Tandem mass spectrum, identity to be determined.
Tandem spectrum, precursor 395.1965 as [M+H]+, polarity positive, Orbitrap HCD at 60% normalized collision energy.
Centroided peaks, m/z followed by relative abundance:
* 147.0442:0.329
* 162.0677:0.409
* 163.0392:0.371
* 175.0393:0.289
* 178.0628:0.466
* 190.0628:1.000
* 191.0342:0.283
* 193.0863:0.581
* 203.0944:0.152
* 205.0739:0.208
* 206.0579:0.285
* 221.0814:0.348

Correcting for [M+H]+, the parent compound comes out at 395.1965 - 1.0073 = 394.1892 Da.
5 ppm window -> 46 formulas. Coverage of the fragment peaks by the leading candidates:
C23H26N2O4 -0.1 ppm, 100%
C18H29F3N2O2S -2.4 ppm, 90%
C20H27FN2O5 -3.0 ppm, 100%
C21H31O5P -4.3 ppm, 92%
Coverage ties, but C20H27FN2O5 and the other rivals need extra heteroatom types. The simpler C23H26N2O4 is right (-0.1 ppm; RDBE 12).
Which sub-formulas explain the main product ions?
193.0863 C11H13O3+, loss of C12H14N2O
190.0628 C11H10O3+, loss of C12H17N2O
178.0628 C10H10O3+, loss of C13H17N2O
163.0392 C9H7O3+, loss of C14H20N2O; caffeoyl acylium
162.0677 C10H10O2+, loss of C13H17N2O2
Structural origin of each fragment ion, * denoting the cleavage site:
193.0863 *C=Cc1cc(OC)c(OC)c(OC)c1
The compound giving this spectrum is TG4-155, C23H26N2O4, SMILES COc1cc(C=CC(=O)NCCn2c(C)cc3ccccc32)cc(OC)c1OC.
